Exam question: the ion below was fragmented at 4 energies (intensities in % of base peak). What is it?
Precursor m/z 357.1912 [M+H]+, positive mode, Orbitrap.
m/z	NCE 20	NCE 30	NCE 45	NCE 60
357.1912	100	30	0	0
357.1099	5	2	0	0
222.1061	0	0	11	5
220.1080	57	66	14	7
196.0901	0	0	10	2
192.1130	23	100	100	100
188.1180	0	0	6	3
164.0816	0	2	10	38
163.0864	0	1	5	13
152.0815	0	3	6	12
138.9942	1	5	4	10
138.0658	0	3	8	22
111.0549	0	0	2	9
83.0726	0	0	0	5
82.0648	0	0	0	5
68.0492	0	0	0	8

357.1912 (C19H25N4O3+) rules the low-energy spectrum, and 192.1130 (C10H14N3O+) rules the high-energy one.
Fragments: 220.1080 C11H14N3O2+; 192.1130 C10H14N3O+; 164.0816 C8H10N3O+; 163.0864 C9H11N2O+; 152.0815 C7H10N3O+; 138.0658 C6H8N3O+
Formula: C19H24N4O3
Smiles: COc1ccc(C)cc1NC(=O)C1CCCN(c2ccc(=O)n(C)n2)C1
